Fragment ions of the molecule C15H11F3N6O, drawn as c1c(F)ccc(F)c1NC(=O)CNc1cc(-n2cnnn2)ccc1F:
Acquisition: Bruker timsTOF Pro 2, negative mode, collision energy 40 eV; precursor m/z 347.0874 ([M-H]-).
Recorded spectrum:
strong (>30%): 128.032 [C6H4F2N-] 149.039 162.047
medium (5-30%): 108.025 [C6H3FN-] 115.031 122.028 135.036 [C7H4FN2-] 136.020 144.057 150.047
